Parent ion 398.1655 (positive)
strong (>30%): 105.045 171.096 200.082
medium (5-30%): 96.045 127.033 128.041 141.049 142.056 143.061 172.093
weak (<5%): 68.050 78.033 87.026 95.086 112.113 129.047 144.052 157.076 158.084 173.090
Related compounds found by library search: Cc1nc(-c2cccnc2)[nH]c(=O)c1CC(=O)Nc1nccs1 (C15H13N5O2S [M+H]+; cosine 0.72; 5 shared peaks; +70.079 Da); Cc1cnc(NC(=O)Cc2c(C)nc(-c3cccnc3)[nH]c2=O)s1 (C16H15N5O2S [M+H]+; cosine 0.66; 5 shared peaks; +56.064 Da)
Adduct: [M+H]+
Which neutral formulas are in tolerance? C20H23N5O2S (+2.5 ppm), C14H25F2N5O4S (-3.3 ppm), C16H27Cl2F2N5 (-7.4 ppm); 106 CHNOPSFCl formulas within 10 ppm
Proposed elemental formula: C20H23N5O2S
Proposed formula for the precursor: C20H24N5O2S+
Resolved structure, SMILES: CCCc1nc(NC(=O)Cc2c(C)nc(-c3cccnc3)[nH]c2=O)sc1CC
Name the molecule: N-(5-ethyl-4-propyl-1,3-thiazol-2-yl)-2-[4-methyl-6-oxo-2-(pyridin-3-yl)-1,6-dihydropyrimidin-5-yl]acetamide
Which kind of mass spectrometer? Bruker timsTOF Pro 2
Which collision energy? 60 eV
CCS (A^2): 203.2
